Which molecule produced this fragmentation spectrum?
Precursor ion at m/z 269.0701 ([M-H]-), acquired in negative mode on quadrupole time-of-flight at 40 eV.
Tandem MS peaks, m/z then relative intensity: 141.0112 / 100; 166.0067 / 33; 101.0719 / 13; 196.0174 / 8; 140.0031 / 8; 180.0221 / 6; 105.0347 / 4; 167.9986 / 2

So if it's [M-H]-, the molecule itself is 269.0701 + 1.0073 = 270.0774 Da.
formula_candidates=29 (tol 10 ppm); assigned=C12H15ClN2O3; error=+0.9 ppm; rdbe=6
Interpretation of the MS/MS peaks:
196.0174 C9H7ClNO2-, loss of C3H7NO
180.0221 C9H7ClNO-, loss of C3H7NO2
166.0067 C8H5ClNO-, loss of C4H9NO2
141.0112 C7H6ClO-, loss of C5H8N2O2
140.0031 C7H5ClO-, loss of C5H9N2O2
105.0347 C7H5O-, loss of C5H9ClN2O2
101.0719 C4H9N2O-, loss of C8H5ClO2
Formula C12H15ClN2O3 - structure CCNC(=O)CNC(=O)c1cc(Cl)c(O)cc1C.
